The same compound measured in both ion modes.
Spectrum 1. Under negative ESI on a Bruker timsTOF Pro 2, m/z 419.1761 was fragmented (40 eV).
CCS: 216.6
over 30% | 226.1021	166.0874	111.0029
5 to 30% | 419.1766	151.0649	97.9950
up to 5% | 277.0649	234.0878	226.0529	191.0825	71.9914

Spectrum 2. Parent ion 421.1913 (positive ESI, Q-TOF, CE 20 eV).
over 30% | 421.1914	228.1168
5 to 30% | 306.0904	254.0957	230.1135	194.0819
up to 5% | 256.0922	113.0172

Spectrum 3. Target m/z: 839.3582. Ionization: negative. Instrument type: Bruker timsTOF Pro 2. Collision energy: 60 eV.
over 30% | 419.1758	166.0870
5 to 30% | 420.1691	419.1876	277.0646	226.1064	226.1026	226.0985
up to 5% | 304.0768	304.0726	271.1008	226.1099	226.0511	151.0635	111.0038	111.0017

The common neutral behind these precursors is 420.1834 from 419.1761 as [M-H]-, 420.1840 from 421.1913 as [M+H]+, 420.1827 from 839.3582 as [2M-H]-.
1. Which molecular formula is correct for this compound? C20H28N4O4S
2. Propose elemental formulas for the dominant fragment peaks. from the [2M-H]- precursor, 419.1758 C20H27N4O4S-; 226.1026 C10H16N3OS-; 166.0870 C9H12NO2-; 111.0017 C4H3N2S-
3. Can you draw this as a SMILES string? CCc1[nH]c(C(=O)Nc2nc(CN3CC(C)OC(C)C3)cs2)c(C)c1C(=O)OC
